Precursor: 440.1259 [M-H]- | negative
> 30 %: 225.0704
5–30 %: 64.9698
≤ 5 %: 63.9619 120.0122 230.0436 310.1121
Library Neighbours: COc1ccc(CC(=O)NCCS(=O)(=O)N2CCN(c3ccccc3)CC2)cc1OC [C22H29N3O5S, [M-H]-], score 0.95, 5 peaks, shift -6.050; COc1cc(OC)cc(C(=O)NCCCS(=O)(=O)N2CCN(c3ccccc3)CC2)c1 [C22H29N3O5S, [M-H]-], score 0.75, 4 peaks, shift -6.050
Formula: C20H22F3N3O3S
Smiles: O=C(NCCS(=O)(=O)N1CCN(c2ccccc2)CC1)c1ccccc1C(F)(F)F
Instrument: Orbitrap ID-X
Collision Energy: NCE 30%
